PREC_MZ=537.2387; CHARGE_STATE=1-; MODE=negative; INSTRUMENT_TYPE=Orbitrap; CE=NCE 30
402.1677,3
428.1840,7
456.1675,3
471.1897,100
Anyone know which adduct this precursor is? [M-H]-. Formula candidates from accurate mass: C28H35ClN6O3 (+0.1 ppm), C24H44FN2O4PS2 (-0.8 ppm), C21H46Cl2FN4O2PS (+3.6 ppm), C27H37F6O2P (+4.5 ppm); 192 CHNOPSFCl formulas within 5 ppm. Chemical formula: C28H35ClN6O3. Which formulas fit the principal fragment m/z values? 471.1897 C23H28ClN6O3-, 428.1840 C22H27ClN5O2-. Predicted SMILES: COc1c(Nc2ncc(Cl)c(NC3C4C=CC(C4)C3C(N)=O)n2)ccc2c1CCC(N1CCOCC1)CC2.
